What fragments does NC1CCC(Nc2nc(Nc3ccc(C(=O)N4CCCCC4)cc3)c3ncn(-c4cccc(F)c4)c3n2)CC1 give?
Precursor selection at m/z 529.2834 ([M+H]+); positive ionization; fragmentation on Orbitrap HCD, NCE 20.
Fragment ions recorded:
s, >30%	98.0963 / 444.1955 / 529.2848
m, 5-30%	432.1963 / 462.2064 / 512.2588
